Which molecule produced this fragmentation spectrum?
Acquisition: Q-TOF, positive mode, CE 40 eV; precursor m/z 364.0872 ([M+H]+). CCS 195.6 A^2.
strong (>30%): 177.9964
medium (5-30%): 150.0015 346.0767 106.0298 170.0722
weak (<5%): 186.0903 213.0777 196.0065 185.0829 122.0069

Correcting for [M+H]+, the parent compound comes out at 364.0872 - 1.0073 = 363.0799 Da.
Mass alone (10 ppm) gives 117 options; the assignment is C18H13N5O2S, error +2.6 ppm, RDBE 15.
Top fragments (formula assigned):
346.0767 C18H12N5OS+, loss of water (H2O)
213.0777 C11H9N4O+, loss of C7H5NOS
177.9964 C8H4NO2S+, loss of C10H10N4
170.0722 C10H8N3+, loss of C8H6N2O2S
150.0015 C7H4NOS+, loss of C11H10N4O
This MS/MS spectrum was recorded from O=C(Nc1ccc(Nc2ncccn2)cc1)c1csc(-c2ccoc2)n1, which has the formula C18H13N5O2S.
